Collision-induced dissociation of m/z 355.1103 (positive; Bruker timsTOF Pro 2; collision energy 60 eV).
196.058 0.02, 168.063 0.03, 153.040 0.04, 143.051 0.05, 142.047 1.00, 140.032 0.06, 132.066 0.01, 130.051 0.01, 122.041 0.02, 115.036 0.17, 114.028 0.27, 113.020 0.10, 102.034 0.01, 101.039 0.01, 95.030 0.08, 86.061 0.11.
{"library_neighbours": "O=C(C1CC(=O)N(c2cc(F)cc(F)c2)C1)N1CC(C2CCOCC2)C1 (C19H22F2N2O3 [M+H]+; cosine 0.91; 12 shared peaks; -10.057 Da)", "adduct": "[M+H]+", "candidate_formulas": "C16H16F2N2O5 (+0.8 ppm), C13H21Cl2FN4O2 (+1.3 ppm), C11H16F6N2O4 (+4.5 ppm), C8H21ClF2N6O3S (-6.3 ppm), C8H19Cl2F3N8 (-8.9 ppm); 111 CHNOPSFCl formulas within 10 ppm", "formula": "C16H16F2N2O5", "precursor_ion": "C16H17F2N2O5+", "smiles": "O=C(O)C1CN(C(=O)C2CC(=O)N(c3cc(F)cc(F)c3)C2)CCO1"}
